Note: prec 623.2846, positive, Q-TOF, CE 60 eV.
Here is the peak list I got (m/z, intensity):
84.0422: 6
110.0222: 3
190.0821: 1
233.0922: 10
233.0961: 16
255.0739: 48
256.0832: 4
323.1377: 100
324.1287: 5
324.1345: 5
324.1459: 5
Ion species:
[2M+Na]+
Chemical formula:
C17H20N2O3
Top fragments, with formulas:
323.1377 C17H20N2NaO3+; 255.0739 C12H12N2NaO3+; 233.0922 C12H13N2O3+
Which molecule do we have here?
N-(1-cyclopropylethyl)-N-(4-methoxyphenyl)-3-methyl-1,2-oxazole-5-carboxamide
In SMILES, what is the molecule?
COc1ccc(N(C(=O)c2cc(C)no2)C(C)C2CC2)cc1
